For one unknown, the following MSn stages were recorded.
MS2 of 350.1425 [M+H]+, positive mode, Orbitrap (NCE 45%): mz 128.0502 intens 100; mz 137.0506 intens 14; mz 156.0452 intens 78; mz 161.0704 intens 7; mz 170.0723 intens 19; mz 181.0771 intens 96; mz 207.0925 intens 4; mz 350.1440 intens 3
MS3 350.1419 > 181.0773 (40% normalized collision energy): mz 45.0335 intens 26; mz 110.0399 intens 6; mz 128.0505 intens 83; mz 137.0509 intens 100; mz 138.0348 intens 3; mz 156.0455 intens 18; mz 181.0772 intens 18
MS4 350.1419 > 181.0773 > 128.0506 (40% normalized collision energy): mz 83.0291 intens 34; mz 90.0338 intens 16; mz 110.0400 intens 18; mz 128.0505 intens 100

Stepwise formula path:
C16H18F2N5O2+ -(C7H8FN3O)-> C9H10FN2O+ -(C3H3N)-> C6H7FNO+
FORMULA	C16H17F2N5O2
SMILES	Cc1cc(C(=O)N2CCN(c3nc(C)c(F)c(=O)[nH]3)CC2)ncc1F
